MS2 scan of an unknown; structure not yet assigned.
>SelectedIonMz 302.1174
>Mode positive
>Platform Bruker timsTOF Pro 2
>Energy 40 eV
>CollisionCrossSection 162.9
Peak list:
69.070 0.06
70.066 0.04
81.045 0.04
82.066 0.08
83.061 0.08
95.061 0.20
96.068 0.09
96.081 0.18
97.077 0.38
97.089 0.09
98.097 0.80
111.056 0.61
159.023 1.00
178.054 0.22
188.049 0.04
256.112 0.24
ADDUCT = [M+H]+
FORMULA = C12H19N3O4S
SMILES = Cc1cnn(C)c1S(=O)(=O)N1CCCC(C)C1C(=O)O
NAME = 1-[(1,4-dimethyl-1H-pyrazol-5-yl)sulfonyl]-3-methylpiperidine-2-carboxylic acid
